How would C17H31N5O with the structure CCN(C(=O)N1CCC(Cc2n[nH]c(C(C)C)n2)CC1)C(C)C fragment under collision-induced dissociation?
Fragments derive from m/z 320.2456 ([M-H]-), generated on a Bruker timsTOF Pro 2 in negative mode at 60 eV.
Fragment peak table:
<peaks>
    mz: 123.0797, int: 100
    mz: 207.1614, int: 30 C11H19N4-
    mz: 162.1034, int: 26 C9H12N3-
    mz: 108.0571, int: 24 C5H6N3-
    mz: 191.1303, int: 17 C10H15N4-
    mz: 163.1113, int: 13
    mz: 80.0509, int: 12 C5H6N-
    mz: 205.1473, int: 8 C11H17N4-
    mz: 150.1026, int: 6 C8H12N3-
    mz: 304.2145, int: 4 C16H26N5O-
    mz: 178.1344, int: 4 C10H16N3-
    mz: 149.0958, int: 3
    mz: 148.0871, int: 3 C8H10N3-
    mz: 164.1189, int: 3 C9H14N3-
    mz: 147.0787, int: 2
    mz: 174.1026, int: 2 C10H12N3-
    mz: 146.0717, int: 2 C8H8N3-
</peaks>
Collision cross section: 189.1
